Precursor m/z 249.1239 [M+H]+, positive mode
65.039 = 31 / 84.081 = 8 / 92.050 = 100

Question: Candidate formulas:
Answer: C13H16N2O3 (+2.1 ppm), C10H17FN2O4 (-2.5 ppm), C7H17N6O2P (+6.3 ppm), C11H13FN6 (-7.9 ppm); 11 CHNOPSFCl formulas within 10 ppm
Question: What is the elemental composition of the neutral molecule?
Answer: C13H16N2O3
Question: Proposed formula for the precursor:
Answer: C13H17N2O3+
Question: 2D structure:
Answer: C(=O)(O)C1CCCCN1C(=O)c1cccc(C)n1
Question: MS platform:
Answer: Bruker timsTOF Pro 2
Question: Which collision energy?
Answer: 60 eV
Question: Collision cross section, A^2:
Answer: 154.2
